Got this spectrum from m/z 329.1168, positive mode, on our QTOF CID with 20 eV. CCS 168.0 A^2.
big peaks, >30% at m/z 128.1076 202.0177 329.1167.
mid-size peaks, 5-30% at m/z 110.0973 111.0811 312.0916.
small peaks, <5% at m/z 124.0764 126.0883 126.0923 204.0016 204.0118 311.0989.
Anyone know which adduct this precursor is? [M+H-H2O]+
Neutral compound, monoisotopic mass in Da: 346.1199
Molecular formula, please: C14H22N2O6S
SMILES: C1(O)(CCNC(=O)c2c(C)oc(C)c2S(N)(=O)=O)CCCOC1
